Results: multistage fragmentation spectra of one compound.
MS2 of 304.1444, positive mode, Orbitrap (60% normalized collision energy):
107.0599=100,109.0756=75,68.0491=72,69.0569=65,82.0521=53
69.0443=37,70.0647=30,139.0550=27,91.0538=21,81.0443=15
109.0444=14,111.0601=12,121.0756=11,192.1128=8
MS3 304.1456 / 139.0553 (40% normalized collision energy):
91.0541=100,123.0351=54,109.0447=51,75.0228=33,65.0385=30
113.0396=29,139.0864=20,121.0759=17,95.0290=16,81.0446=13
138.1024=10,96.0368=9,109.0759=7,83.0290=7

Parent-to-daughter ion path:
C16H19FN3O2+, minus C8H11N3O gives C8H8FO+
Which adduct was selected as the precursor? [M+H]+
Which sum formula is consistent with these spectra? C16H18FN3O2
Molecular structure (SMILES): CC(Oc1ccccc1F)C(=O)N1CC(Cn2ccnc2)C1
Compound: 2-(2-fluorophenoxy)-1-{3-[(1H-imidazol-1-yl)methyl]azetidin-1-yl}propan-1-one
